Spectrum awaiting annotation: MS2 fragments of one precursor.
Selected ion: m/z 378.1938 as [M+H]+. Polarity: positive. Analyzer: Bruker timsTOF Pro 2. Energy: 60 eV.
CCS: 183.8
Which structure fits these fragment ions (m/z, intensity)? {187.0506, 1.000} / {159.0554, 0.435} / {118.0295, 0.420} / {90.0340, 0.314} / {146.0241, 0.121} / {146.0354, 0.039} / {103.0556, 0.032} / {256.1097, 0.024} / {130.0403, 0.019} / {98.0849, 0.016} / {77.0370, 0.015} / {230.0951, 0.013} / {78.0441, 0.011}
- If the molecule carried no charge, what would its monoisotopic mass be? 377.1852
- Formula, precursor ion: C21H24N5O2+
- Which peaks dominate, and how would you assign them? 187.0506 C10H7N2O2+, 159.0554 C9H7N2O+, 118.0295 C7H4NO+
- What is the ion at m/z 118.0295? C7H4NO+
- What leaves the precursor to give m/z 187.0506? C11H17N3
- Empirical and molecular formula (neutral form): C21H23N5O2
- DBE: 13
- List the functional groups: amide, tertiary amine, benzene ring, pyridine, piperazine
- Proposed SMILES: Cc1nnc(-c2cccc(C(=O)N3CCN(CCc4ccncc4)CC3)c2)o1
